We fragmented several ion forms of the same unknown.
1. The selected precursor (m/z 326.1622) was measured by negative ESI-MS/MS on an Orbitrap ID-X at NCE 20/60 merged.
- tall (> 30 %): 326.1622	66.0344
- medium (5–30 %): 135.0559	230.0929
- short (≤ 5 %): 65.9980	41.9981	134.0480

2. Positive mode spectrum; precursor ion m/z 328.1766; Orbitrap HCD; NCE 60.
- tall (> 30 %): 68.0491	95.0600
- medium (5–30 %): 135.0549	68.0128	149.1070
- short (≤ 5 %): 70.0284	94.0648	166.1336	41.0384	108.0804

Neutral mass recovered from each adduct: 327.1695 from 326.1622 as [M-H]-; 327.1693 from 328.1766 as [M+H]+.
1. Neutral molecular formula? C17H21N5O2
2. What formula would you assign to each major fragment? from the [M-H]- precursor, 230.0929 C12H12N3O2-, 135.0559 C7H7N2O-, 66.0344 C4H4N-, 41.9981 CNO-
3. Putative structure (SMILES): Cn1cc(CC2CCN(C(=O)c3cc(=O)[nH]c(C4CC4)n3)C2)cn1
4. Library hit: 2-cyclopropyl-6-{3-[(1-methyl-1H-pyrazol-4-yl)methyl]pyrrolidine-1-carbonyl}-3,4-dihydropyrimidin-4-one
